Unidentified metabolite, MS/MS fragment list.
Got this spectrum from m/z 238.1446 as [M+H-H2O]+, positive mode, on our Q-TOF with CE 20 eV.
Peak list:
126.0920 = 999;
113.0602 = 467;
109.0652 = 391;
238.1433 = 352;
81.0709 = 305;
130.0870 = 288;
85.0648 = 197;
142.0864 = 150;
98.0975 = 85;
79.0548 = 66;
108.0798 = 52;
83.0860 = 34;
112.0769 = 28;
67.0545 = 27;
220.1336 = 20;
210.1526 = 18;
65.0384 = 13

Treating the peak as [M+H-H2O]+ leaves a neutral of 238.1446 + 17.0033 = 255.1479 Da.
Neutral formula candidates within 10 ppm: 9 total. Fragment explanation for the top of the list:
C10H22FNO5 -1.2 ppm, 20%
C13H21NO4 +3.3 ppm, 98%
C11H18FN5O -6.5 ppm, 69%
C7H22N5O3P +7.3 ppm, 83%
Taking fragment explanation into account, C13H21NO4 ranks highest (+3.3 ppm; RDBE 4).
Assign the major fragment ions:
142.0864 C7H12NO2+, loss of C6H8O
130.0870 C6H12NO2+, loss of C7H8O
126.0920 C7H12NO+, loss of C6H8O2
113.0602 C6H9O2+, loss of C7H11NO
109.0652 C7H9O+, loss of C6H11NO2
98.0975 C6H12N+, loss of C7H8O3
85.0648 C5H9O+, loss of C8H11NO2
81.0709 C6H9+, loss of C7H11NO3
79.0548 C6H7+, loss of C7H13NO3
Fragment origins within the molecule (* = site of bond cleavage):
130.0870 *NC(=O)C1CCCOC1
109.0652 *CC(CC1CC1)C(*)=O
98.0975 *NCC(*)CC1CC1
85.0648 *C1CCCOC1
These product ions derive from O=C(O)C(CNC(=O)C1CCCOC1)CC1CC1, molecular formula C13H21NO4.
